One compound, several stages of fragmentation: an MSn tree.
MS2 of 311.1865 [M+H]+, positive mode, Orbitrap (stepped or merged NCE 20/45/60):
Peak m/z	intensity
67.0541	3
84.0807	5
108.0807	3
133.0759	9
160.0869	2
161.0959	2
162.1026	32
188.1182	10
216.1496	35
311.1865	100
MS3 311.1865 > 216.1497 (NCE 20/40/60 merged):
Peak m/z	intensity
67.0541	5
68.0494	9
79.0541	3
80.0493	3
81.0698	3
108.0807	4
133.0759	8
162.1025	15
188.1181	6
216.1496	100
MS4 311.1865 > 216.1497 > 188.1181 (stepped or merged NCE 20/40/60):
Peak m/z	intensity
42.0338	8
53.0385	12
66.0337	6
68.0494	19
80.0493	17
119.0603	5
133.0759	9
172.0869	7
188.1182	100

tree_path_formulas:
C18H23N4O+ -(C5H5NO)-> C13H18N3+ -(C2H4)-> C11H14N3+
{"formula": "C18H22N4O", "smiles": "Cc1cc(N2CCC(COc3ccccn3)C2)nc(C2CC2)n1"}
